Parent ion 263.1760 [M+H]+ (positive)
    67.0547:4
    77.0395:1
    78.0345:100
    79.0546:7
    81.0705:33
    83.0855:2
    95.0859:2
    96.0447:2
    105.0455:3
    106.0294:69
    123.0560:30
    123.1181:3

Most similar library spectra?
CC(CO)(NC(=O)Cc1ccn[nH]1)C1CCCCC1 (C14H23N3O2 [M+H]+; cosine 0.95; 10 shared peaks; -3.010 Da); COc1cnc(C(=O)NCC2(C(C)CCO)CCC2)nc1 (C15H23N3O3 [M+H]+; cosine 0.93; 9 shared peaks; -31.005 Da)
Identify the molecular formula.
C15H22N2O2
Assign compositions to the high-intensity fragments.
123.0560 C6H7N2O+, 106.0294 C6H4NO+, 81.0705 C6H9+, 79.0546 C6H7+, 78.0345 C5H4N+
Going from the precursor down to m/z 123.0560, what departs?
C9H16O
Can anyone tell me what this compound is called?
N-(2-cyclohexyl-1-hydroxypropan-2-yl)pyridine-2-carboxamide
Write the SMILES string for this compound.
CC(CO)(NC(=O)c1ccccn1)C1CCCCC1
Instrument:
Bruker timsTOF Pro 2
Collision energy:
40 eV
CCS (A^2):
161.6
